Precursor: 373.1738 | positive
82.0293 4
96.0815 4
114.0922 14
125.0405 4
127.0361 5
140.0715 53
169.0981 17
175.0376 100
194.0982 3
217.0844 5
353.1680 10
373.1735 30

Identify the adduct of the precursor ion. [M+H]+
What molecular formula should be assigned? C18H23F3N2O3
Rings/DBs: 7
Suggested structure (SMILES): O1C2CCC1CN(C(=O)NCc1ccc(OC(C)C)cc1C(F)(F)F)C2
Instrument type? Bruker timsTOF Pro 2
CE: 20/40/60 eV combined
Collision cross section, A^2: 186.9
